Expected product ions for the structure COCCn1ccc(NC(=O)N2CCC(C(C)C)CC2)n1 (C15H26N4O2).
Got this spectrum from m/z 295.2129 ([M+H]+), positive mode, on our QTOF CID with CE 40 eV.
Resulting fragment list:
81.046 3 C4H5N2+
108.056 3 C5H6N3+
110.035 4 C4H4N3O+
128.144 100 C8H18N+
136.051 69 C6H6N3O+
168.077 48 C7H10N3O2+
